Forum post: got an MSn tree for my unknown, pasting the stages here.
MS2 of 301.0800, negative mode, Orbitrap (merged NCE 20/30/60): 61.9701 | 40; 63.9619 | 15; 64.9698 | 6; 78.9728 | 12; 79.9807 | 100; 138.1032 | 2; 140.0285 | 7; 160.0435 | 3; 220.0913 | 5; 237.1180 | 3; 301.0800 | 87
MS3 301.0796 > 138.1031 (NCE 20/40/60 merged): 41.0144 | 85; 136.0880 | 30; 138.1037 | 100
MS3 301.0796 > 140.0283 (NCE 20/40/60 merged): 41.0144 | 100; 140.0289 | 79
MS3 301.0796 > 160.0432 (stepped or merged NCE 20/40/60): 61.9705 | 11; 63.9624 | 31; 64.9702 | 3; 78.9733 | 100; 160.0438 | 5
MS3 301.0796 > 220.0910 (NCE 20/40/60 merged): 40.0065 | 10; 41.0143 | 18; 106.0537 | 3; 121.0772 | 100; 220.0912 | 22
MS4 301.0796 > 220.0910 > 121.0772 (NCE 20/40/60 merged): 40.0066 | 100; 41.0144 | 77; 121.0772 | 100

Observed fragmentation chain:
C11H17N4O2S2- -(C6H11NO2S)-> C5H6N3S-
C11H17N4O2S2- -(C5H7N3S)-> C6H10NO2S-
C11H17N4O2S2- -(H3NO2S)-> C11H14N3S-
- PRECURSOR_TYPE: [M-H]-
- Formula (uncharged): C11H18N4O2S2
- Putative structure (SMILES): NS(=O)(=O)CC1CCCN(c2nc(C3CC3)ns2)C1
